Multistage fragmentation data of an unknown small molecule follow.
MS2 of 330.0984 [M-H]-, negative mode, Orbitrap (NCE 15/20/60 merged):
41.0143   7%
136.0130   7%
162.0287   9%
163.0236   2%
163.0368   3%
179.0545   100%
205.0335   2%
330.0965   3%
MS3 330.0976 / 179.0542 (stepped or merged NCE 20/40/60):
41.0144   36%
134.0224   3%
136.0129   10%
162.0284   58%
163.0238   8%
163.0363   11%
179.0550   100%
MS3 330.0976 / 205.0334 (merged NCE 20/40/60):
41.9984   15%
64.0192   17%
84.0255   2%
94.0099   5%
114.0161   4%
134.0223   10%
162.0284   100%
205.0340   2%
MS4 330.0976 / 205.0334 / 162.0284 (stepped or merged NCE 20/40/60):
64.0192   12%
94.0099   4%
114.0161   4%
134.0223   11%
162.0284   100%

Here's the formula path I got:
C13H12F4N5O-, minus C8H6FNO gives C5H6F3N4-
FORMULA: C13H13F4N5O
SMILES: Cc1cccc(NC(=O)NC(C)c2nc(C(F)(F)F)n[nH]2)c1F
